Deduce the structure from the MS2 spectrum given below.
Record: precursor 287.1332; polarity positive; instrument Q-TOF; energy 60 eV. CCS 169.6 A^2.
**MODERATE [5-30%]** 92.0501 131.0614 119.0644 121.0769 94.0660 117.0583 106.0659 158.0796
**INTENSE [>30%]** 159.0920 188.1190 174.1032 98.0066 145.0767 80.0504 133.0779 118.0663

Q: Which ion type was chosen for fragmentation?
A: [M+H]+
Q: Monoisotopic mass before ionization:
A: 286.1252
Q: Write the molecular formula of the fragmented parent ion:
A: C15H19N4S+
Q: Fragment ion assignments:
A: 188.1190 C11H14N3+; 174.1032 C10H12N3+; 159.0920 C10H11N2+; 145.0767 C9H9N2+; 131.0614 C8H7N2+; 121.0769 C7H9N2+; 117.0583 C8H7N+; 98.0066 C4H4NS+
Q: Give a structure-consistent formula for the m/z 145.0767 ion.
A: C9H9N2+
Q: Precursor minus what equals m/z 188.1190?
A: C4H5NS
Q: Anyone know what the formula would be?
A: C15H18N4S
Q: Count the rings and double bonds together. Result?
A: 9
Q: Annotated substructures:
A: pyrimidine
Q: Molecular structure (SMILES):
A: c1(CN(C)c2cc(C3CC3)nc(C3CC3)n2)ccns1
